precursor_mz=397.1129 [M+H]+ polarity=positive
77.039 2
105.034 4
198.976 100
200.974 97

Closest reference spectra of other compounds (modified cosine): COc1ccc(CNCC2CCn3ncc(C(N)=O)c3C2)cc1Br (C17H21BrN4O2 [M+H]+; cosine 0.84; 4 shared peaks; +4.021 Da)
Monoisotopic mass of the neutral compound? 396.1049
Molecular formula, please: C18H25BrN2O3
Annotated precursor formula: C18H26BrN2O3+
Which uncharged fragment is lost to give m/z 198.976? C10H18N2O2
Substructures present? amide; methoxy; tertiary amine; benzene ring; piperidine; morpholine; aryl bromide
Inferred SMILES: COc1ccc(CN2CCCC(C(=O)N3CCOCC3)C2)cc1Br
MS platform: Bruker timsTOF Pro 2
Which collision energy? 40 eV
Collision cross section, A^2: 188.6
